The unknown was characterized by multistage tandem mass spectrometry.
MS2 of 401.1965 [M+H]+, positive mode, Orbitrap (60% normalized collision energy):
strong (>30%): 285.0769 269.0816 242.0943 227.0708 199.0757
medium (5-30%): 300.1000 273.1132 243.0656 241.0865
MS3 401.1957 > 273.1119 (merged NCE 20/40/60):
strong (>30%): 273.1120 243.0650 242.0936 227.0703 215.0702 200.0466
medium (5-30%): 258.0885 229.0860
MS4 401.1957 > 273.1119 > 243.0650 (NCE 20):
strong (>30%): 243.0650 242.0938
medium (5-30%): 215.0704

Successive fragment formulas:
C23H29O6+ -(C7H12O2)-> C16H17O4+ -(C2H6)-> C14H11O4+
Question: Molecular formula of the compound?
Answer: C23H28O6
Question: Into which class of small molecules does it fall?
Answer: Hydrolyzable tannins
Question: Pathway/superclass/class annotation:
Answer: Shikimates and Phenylpropanoids > Lignans > Dibenzocyclooctadienes lignans
Question: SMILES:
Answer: COc1cc2c(c(OC)c1OC)-c1c(cc3c(c1OC)OCO3)CC(C)C(C)C2
Question: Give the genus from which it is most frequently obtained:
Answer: Schisandra
